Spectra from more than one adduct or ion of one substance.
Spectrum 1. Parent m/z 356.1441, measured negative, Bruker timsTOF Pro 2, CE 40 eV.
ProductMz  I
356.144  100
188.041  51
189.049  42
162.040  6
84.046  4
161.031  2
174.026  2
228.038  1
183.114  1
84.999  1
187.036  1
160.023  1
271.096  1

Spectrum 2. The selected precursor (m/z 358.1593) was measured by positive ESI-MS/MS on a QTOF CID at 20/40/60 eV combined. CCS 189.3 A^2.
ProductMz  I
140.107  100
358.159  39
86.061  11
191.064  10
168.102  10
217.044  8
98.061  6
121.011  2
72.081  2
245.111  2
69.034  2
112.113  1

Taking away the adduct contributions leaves 357.1514 from 356.1441 as [M-H]-, 357.1520 from 358.1593 as [M+H]+.
Question: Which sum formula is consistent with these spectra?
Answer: C19H23N3O2S
Question: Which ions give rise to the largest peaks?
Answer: from the [M-H]- precursor, 189.049 C10H9N2S-; 188.041 C10H8N2S-; 162.040 C9H8NS-; 84.046 C4H6NO-
Question: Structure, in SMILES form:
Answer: O=C1CCCN1C(C(=O)Nc1sc(-c2ccccc2)nc1C)C(C)C
